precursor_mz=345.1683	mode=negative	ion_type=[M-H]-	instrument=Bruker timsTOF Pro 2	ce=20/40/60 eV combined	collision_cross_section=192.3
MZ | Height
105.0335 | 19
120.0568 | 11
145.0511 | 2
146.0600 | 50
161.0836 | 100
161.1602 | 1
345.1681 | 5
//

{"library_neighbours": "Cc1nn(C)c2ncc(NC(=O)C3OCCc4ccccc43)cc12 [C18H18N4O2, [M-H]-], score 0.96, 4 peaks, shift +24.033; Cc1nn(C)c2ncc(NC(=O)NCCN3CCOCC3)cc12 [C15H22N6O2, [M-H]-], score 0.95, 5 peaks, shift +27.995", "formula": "C16H22N6O3", "fragments": "161.0836 C8H9N4-, 120.0568 C6H6N3-", "smiles": "O(C)C(=O)N1CCCC(NC(=O)Nc2cnc3c(c2)c(C)nn3C)C1"}
